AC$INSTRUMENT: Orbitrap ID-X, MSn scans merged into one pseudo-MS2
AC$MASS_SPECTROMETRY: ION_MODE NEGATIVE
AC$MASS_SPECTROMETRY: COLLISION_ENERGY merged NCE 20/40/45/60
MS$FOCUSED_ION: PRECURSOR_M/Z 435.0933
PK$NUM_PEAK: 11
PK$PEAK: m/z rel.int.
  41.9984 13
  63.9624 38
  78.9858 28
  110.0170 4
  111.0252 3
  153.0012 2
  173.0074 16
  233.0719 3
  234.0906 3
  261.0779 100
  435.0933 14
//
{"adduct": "[M-H]-", "neutral_mass": "436.1005", "formula": "C22H17FN4O3S", "precursor_ion": "C22H16FN4O3S-", "fragments": "261.0779 C15H9N4O-; 78.9858 CH3O2S-; 63.9624 O2S-", "diagnostic_ions": "41.9984 = cyanate", "smiles": "CS(=O)(=O)c1ccc(F)c(C(=O)Nc2ccc(-c3nc(-c4ccccc4)n[nH]3)cc2)c1"}
